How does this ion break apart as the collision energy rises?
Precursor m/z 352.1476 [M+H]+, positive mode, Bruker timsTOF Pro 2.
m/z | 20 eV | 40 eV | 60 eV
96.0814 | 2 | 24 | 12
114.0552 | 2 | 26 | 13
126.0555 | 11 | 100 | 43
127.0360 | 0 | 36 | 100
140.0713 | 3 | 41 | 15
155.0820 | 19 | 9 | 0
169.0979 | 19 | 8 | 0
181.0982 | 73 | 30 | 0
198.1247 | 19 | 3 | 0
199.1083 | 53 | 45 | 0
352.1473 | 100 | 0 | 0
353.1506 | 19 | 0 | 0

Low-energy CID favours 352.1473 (C17H20F2N3O3+), whereas high-energy CID favours 127.0360 (C7H5F2+).
1. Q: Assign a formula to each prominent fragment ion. 155.0820 C7H11N2O2+; 127.0360 C7H5F2+; 126.0555 C6H8NO2+; 114.0552 C5H8NO2+; 96.0814 C6H10N+
2. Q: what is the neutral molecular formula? C17H19F2N3O3
3. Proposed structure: CNC(=O)C1CC(=O)N(C2CN(C(=O)Cc3cc(F)ccc3F)C2)C1
